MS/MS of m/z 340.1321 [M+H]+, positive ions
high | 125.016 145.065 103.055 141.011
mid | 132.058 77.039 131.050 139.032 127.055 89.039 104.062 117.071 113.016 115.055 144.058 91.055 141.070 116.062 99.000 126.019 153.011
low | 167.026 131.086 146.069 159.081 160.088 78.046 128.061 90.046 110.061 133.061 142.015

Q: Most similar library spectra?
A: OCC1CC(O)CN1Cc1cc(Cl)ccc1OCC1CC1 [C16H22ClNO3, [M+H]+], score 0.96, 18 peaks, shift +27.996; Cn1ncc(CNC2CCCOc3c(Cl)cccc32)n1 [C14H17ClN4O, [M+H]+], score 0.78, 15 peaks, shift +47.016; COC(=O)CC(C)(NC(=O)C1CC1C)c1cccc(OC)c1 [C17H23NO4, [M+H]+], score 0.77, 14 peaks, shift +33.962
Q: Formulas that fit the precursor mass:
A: C17H22ClNO4 (+3.2 ppm), C13H20F3N3O2S (+5.9 ppm), C13H26NO5PS (-6.2 ppm); 60 CHNOPSFCl formulas within 10 ppm
Q: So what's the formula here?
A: C17H22ClNO4
Q: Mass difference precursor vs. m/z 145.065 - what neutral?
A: C7H14ClNO3
Q: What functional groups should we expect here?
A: carboxylic acid; alcohol; tertiary amine; benzene ring; piperidine; aryl chloride
Q: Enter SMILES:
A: O=C(O)C1(O)CCN(Cc2cc(Cl)ccc2OCC2CC2)CC1
Q: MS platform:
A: Bruker timsTOF Pro 2
Q: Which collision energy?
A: 60 eV
Q: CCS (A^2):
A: 178.3
